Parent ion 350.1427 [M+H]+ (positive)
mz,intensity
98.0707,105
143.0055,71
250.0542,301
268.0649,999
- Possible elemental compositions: C18H21ClFN3O (-0.8 ppm), C10H25ClFN5O3S (+1.0 ppm), C16H17F2N5O2 (+1.1 ppm), C10H23Cl2F2N7 (-1.7 ppm), C10H19N7O7 (+2.4 ppm); 30 CHNOPSFCl formulas within 5 ppm
- Molecular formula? C18H21ClFN3O
- Identify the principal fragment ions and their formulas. 268.0649 C12H12ClFN3O+, 250.0542 C12H10ClFN3+, 143.0055 C7H5ClF+, 98.0707 C4H8N3+
- Degrees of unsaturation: 9
- Top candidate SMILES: C1CCCCC1n1nc(C)cc1NC(=O)Cc1ccc(F)c(Cl)c1
- Which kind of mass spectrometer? Orbitrap ID-X
- Which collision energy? NCE 30%
